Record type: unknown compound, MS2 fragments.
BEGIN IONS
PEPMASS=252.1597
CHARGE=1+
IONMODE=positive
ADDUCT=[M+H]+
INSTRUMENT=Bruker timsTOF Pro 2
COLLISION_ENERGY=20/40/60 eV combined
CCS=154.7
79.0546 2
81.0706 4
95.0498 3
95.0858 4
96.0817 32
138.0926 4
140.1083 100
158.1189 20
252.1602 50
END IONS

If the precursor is [M+H]+, then M = 252.1597 - 1.0073 = 251.1524 Da.
Candidates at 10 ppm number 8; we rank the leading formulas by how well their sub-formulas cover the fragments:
C14H21NO3 +1.1 ppm, 98%
C8H22N5O2P +5.2 ppm, 92%
C7H18FN7O2 +7.3 ppm, 24%
C12H18FN5 -8.8 ppm, 23%
Most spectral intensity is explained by C14H21NO3; it sits at +1.1 ppm with RDBE 5.
Key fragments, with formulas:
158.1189 C8H16NO2+, loss of C6H6O
140.1083 C8H14NO+, loss of C6H8O2
138.0926 C8H12NO+, loss of C6H10O2
96.0817 C6H10N+, loss of C8H12O3
95.0858 C7H11+, loss of C7H11NO3
81.0706 C6H9+, loss of C8H13NO3
Fragmentation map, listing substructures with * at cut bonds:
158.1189 *N1CCCC(CCC(=O)O)C1
96.0817 *CC1CCCN(*)C1
Result: 3-[1-(cyclopent-3-ene-1-carbonyl)piperidin-3-yl]propanoic acid | C14H21NO3 | O=C(O)CCC1CCCN(C(=O)C2CC=CC2)C1
